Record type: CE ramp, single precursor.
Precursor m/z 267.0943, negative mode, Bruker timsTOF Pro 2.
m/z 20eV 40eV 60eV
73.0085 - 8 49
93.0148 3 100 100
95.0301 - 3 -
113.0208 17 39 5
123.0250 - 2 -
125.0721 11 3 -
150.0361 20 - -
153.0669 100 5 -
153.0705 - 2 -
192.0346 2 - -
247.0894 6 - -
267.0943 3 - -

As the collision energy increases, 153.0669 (C7H9N2O2-) gives way to 93.0148 (C6H2F-) as the dominant ion.
What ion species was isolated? [M-H]-. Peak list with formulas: 153.0669 C7H9N2O2-, 150.0361 C8H5FNO-, 125.0721 C6H9N2O-, 113.0208 C6H3F2-, 93.0148 C6H2F-, 73.0085 C6H-. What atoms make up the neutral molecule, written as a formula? C13H14F2N2O2. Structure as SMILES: O=C(CNC(=O)c1ccc(F)cc1F)NCC1CC1. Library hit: N-(cyclopropylmethyl)-2-[(2,4-difluorophenyl)formamido]acetamide.
